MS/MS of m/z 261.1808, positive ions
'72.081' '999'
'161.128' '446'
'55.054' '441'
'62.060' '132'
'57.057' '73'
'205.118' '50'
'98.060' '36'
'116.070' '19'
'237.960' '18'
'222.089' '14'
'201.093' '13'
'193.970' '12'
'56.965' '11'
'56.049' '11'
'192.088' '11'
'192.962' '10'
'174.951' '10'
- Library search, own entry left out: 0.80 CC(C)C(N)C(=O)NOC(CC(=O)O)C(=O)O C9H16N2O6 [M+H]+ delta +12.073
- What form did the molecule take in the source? [M+H]+
- Formula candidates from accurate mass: C12H24N2O4 (-0.3 ppm), C13H25FN2S (+4.9 ppm)
- Composition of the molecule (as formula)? C12H24N2O4
- MS2 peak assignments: 205.118 C8H17N2O4+, 161.128 C7H17N2O2+, 98.060 C5H8NO+, 72.081 C4H10N+, 62.060 C2H8NO+, 57.057 C3H7N+, 55.054 C4H7+
- Functional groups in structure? amide; carbamate
- What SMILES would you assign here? CON(C)C(=O)C(NC(=O)OC(C)(C)C)C(C)C
- Instrument: Orbitrap ID-X, MSn scans merged into one pseudo-MS2
- Which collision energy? merged NCE 15/20/40/60
